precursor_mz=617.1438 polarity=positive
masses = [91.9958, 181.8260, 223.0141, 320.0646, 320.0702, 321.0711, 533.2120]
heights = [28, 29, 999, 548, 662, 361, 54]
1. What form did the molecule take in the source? [2M+Na]+
2. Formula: C14H16ClNO4
3. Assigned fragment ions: 320.0646 C14H16ClNNaO4+
4. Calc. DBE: 7
5. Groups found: carboxylic acid; amide; methoxy; benzene ring; aryl chloride
6. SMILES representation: COc1ccc(CC(=O)N(CC(=O)O)C2CC2)c(Cl)c1
7. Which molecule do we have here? 2-[2-(2-chloro-4-methoxyphenyl)-N-cyclopropylacetamido]acetic acid
8. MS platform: Bruker timsTOF Pro 2
9. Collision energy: 60 eV
10. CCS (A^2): 223.9
